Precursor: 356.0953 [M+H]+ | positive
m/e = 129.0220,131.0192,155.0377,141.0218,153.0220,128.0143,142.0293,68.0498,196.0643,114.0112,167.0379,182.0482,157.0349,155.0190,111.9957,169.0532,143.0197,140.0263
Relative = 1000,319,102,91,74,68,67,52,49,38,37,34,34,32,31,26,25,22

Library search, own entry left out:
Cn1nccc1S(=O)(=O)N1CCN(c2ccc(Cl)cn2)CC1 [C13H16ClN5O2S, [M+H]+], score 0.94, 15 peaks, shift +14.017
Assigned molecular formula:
C14H18ClN5O2S
Top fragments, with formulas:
155.0377 C7H8ClN2+; 153.0220 C7H6ClN2+; 141.0218 C6H6ClN2+; 129.0220 C5H6ClN2+; 68.0498 C4H6N+
Compound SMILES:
O=S(=O)(c1c(C)cnn1C)N1CCN(c2ccc(Cl)cn2)CC1
Which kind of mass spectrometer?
Bruker timsTOF Pro 2
Which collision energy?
40 eV
CCS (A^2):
177.3
